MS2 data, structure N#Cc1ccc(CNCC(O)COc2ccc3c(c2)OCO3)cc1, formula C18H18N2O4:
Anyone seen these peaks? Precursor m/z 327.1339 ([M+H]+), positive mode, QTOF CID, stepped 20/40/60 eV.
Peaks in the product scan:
116.050:100[C8H6N+] 327.135:46[C18H19N2O4+] 189.103:27[C11H13N2O+] 89.039:19[C7H5+] 145.076:9[C9H9N2+] 177.055:9[C10H9O3+] 171.092:8[C11H11N2+] 138.031:6[C7H6O3+] 151.039:6[C8H7O3+] 147.044:6[C9H7O2+] 74.060:5[C3H8NO+] 137.024:5[C7H5O3+] 131.061:4[C8H7N2+] 119.050:4[C8H7O+] 91.055:3[C7H7+] 121.029:2[C7H5O2+]
CCS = 182.0
